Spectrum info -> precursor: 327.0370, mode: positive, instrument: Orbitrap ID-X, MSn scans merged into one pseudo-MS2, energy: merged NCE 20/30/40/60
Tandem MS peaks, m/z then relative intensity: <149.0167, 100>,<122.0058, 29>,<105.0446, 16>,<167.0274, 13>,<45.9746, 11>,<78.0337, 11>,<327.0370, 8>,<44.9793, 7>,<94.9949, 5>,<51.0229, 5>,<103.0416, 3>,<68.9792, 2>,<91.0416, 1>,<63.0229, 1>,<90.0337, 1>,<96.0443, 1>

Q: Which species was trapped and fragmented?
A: [M+H]+
Q: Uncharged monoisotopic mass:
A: 326.0296
Q: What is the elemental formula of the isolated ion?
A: C15H11N4OS2+
Q: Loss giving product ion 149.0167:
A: C8H6N2OS
Q: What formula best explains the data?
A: C15H10N4OS2
Q: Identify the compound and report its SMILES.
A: O=c1nc(SCc2cccc3nsnc23)[nH]c2ccccc12
